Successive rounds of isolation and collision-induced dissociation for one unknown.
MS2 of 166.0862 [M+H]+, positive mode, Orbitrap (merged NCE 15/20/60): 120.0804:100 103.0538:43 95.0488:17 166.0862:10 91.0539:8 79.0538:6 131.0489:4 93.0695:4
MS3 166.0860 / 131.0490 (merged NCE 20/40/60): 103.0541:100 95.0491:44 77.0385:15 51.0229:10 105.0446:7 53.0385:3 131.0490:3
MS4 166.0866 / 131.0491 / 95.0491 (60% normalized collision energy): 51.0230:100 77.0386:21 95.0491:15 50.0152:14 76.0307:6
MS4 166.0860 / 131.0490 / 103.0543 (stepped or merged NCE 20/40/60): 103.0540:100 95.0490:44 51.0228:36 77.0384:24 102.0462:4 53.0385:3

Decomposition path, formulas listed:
C9H12NO2+, minus H5NO gives C9H7O+, minus C3 gives C6H7O+
C9H12NO2+, minus H5NO gives C9H7O+, minus CO gives C8H7+
Elemental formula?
C9H11NO2
Annotated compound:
L-phenylalanine
Best-matching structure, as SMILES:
NC(Cc1ccccc1)C(=O)O
Reported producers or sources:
Caenorhabditis elegans, Escherichia coli, Atractylodes lancea, Atractylodes japonica and 25 more
